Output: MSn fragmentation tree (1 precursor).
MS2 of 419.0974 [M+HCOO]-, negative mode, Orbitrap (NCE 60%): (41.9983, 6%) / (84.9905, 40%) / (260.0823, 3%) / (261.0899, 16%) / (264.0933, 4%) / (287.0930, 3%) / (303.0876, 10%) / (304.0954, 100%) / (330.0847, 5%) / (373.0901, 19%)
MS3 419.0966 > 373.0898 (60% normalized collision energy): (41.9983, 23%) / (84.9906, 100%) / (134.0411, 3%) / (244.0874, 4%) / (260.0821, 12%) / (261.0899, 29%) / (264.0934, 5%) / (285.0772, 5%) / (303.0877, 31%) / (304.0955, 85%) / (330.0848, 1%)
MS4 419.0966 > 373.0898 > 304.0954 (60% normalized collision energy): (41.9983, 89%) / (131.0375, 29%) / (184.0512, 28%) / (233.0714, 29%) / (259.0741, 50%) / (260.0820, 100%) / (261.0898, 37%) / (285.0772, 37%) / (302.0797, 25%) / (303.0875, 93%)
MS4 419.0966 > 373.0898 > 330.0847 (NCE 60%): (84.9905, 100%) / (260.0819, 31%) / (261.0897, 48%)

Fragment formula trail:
C19H14F3N4O4- -(CH2O2)-> C18H12F3N4O2- -(CF3)-> C17H12N4O2-
C19H14F3N4O4- -(CH2O2)-> C18H12F3N4O2- -(CHNO)-> C17H11F3N3O-
{"formula": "C18H13F3N4O2", "class": "Pyrimidines and pyrimidine derivatives", "smiles": "NC(=O)c1cccc(-c2cc(Nc3ccc(OC(F)(F)F)cc3)ncn2)c1", "name": "GNF-2"}
